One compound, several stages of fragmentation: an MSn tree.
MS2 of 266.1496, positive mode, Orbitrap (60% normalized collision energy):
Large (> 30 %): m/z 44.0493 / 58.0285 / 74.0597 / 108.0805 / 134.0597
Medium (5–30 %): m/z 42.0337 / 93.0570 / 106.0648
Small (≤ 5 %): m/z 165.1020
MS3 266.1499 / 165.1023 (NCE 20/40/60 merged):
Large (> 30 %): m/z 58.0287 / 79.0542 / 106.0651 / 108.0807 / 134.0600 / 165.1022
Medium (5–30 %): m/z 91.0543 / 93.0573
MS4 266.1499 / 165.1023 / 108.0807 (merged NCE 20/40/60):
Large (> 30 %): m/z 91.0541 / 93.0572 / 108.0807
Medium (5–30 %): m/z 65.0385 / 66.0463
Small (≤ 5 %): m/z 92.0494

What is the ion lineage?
C13H20N3O3+, minus C4H7NO2 gives C9H13N2O+, minus C2H3NO gives C7H10N+
{"adduct": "[M+H]+", "formula": "C13H19N3O3", "smiles": "CNC(=O)c1ccc(NC(=O)C(N)COC)c(C)c1"}
